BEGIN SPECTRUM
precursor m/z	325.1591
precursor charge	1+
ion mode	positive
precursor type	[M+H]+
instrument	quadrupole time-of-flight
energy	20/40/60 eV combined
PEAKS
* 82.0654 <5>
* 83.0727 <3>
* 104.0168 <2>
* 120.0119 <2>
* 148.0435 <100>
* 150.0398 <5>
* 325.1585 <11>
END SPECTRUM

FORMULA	C16H24N2O3S
SMILES	CCc1cccc(CC)c1NC(=O)CN1CCS(=O)(=O)CC1
